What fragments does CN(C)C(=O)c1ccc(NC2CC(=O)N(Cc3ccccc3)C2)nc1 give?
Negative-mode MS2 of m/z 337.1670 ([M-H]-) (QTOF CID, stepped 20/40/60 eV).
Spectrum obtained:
91.030 3 C5H3N2-
92.038 7 C5H4N2-
120.033 5 C6H4N2O-
148.052 19 C7H6N3O-
149.059 4
164.083 99 C8H10N3O-
337.167 100 C19H21N4O2-
